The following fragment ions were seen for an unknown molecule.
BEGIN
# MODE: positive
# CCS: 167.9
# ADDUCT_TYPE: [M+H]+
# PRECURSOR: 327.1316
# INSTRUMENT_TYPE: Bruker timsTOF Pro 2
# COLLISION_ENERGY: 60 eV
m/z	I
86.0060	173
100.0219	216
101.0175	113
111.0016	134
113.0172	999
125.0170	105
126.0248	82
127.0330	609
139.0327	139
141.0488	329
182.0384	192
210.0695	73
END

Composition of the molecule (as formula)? C14H22N4OS2. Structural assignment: O=C(NCC1CCSC1)N1CCCN(c2nccs2)CC1.
